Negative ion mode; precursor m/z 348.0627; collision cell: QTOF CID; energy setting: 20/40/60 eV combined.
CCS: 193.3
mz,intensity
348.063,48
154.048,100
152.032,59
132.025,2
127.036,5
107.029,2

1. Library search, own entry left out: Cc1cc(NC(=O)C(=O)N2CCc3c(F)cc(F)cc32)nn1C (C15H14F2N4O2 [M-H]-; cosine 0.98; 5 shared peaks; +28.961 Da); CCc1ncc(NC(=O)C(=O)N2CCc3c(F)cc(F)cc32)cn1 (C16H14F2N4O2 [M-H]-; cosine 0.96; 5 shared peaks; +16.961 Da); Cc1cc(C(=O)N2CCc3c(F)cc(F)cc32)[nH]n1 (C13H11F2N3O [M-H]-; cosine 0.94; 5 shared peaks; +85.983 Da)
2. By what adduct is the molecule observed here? [M-H]-
3. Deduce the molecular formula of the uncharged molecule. C16H13F2N3O2S
4. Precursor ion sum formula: C16H12F2N3O2S-
5. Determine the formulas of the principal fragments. 154.048 C8H6F2N-, 152.032 C8H4F2N-, 127.036 C7H5F2-
6. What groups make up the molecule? amide, benzene ring, thiazole, aryl fluoride
7. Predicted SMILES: C1CC1c1csc(NC(=O)C(=O)N2CCc3c(F)cc(F)cc32)n1
